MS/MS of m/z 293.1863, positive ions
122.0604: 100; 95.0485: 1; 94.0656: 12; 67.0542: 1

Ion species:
[M+H]+
Monoisotopic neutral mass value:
292.1787
What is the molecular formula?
C16H24N2O3
Assign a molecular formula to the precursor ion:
C16H25N2O3+
Output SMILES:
COc1ccc(CN2CCCC2C2COCCC2O)cn1
MS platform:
Bruker timsTOF Pro 2
Energy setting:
40 eV
CCS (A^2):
167.5
